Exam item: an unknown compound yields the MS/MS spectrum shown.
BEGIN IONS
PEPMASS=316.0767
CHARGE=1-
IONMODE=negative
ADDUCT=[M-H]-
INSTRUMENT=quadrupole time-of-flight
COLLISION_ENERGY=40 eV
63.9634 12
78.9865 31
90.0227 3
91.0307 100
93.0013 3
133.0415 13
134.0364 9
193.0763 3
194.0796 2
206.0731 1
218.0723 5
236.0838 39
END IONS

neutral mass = 317.0834
precursor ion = C15H14N3O3S-
formula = C15H15N3O3S
rdbe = 10
smiles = C(CS(C)(=O)=O)(NC(=O)c1cc(C#N)c[nH]1)c1ccccc1
